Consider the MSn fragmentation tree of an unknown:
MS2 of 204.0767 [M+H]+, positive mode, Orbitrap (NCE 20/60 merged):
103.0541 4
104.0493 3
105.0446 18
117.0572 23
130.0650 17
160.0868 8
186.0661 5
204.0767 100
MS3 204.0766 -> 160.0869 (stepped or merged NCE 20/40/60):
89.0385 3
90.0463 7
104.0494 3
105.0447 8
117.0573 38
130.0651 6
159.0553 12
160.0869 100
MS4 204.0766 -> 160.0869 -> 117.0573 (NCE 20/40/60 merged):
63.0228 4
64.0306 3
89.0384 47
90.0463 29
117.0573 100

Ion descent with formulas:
C10H10N3O2+ -(CO2)-> C9H10N3+ -(CH3N2)-> C8H7N+
{"formula": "C10H9N3O2", "smiles": "Cn1cc(C(=O)O)c(-c2ccncc2)n1"}
